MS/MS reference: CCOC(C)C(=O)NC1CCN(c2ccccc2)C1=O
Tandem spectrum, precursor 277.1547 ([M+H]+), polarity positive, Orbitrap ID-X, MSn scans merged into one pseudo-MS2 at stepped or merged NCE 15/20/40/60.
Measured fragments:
'45.0335' '37' "C2H5O+"
'51.0229' '14' "C4H3+"
'70.0651' '21' "C4H8N+"
'73.0647' '12' "C4H9O+"
'95.0491' '15' "C6H7O+"
'104.0494' '13' "C7H6N+"
'106.0650' '76' "C7H8N+"
'160.0757' '12' "C10H10NO+"
'175.1231' '12' "C11H15N2+"
'177.1023' '26' "C10H13N2O+"
'203.1179' '100' "C12H15N2O+"
'277.1547' '21' "C15H21N2O3+"
